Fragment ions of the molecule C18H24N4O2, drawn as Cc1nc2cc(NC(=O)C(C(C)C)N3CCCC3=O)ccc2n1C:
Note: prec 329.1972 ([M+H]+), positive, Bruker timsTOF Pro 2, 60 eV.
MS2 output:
m/z 69.033 / 29% | 86.060 / 100% | 98.060 / 43% | 140.108 / 83% | 146.072 / 24% | 147.080 / 27% | 161.095 / 44% | 188.083 / 73%
